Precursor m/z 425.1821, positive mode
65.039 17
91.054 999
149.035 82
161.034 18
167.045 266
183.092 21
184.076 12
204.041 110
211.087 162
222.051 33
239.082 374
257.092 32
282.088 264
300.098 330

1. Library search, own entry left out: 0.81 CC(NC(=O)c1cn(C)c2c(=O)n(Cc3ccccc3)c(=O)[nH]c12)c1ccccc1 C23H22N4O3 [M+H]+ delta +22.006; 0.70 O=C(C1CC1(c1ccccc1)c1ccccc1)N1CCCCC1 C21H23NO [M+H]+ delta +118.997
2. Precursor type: [M+H]+
3. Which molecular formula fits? C22H24N4O5
4. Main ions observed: 300.098 C15H14N3O4+; 282.088 C15H12N3O3+; 239.082 C14H11N2O2+; 204.041 C9H6N3O3+; 149.035 C7H5N2O2+; 91.054 C7H7+
5. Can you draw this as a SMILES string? COC(=O)C1CCN(C(=O)c2cn(C)c3c(=O)n(Cc4ccccc4)c(=O)[nH]c23)CC1
6. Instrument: Orbitrap ID-X
7. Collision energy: NCE 60%
